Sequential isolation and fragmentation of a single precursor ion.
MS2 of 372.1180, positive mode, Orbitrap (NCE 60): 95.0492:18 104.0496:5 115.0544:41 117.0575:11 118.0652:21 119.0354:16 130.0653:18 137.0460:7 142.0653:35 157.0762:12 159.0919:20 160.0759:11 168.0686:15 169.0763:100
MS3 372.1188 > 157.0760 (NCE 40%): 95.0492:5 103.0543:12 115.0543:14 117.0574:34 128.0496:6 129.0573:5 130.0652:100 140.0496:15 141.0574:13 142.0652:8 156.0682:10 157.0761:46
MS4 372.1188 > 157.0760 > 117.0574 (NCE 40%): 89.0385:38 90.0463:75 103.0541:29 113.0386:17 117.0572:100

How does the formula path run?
C17H13F3N7+ -(C7H4F3N5)-> C10H9N2+ -(C2H2N)-> C8H7N+
adduct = [M+H]+
formula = C17H12F3N7
smiles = FC(F)(F)c1nc(N2Cc3cnn(-c4ccccc4)c3C2)c2[nH]cnc2n1
